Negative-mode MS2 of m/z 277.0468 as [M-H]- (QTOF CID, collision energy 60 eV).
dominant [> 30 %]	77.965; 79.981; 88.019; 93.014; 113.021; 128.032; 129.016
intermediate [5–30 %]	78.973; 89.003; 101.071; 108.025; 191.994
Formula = C10H12F2N2O3S
Groups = amide; sulfonamide; benzene ring; aryl fluoride
Smiles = CC(=O)NCCNS(=O)(=O)c1ccc(F)c(F)c1
